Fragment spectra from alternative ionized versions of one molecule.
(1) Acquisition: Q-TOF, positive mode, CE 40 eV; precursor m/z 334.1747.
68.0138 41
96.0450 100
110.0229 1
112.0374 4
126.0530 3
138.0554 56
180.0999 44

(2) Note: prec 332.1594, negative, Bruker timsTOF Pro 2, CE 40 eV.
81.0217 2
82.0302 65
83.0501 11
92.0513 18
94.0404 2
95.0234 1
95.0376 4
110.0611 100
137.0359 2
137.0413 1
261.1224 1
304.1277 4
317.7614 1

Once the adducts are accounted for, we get 333.1674 from 334.1747 as [M+H]+; 333.1667 from 332.1594 as [M-H]-.
FORMULA	C15H22F3N3O2
FRAGMENTS	from the [M+H]+ precursor, 180.0999 C8H13F3N+; 138.0554 C7H8NO2+; 126.0530 C4H7F3N+; 112.0374 C3H5F3N+
SMILES	C1CC(CNC(=O)c2c(CC)noc2C)CCN1CC(F)(F)F
NAME	3-ethyl-5-methyl-N-{[1-(2,2,2-trifluoroethyl)piperidin-4-yl]methyl}-1,2-oxazole-4-carboxamide
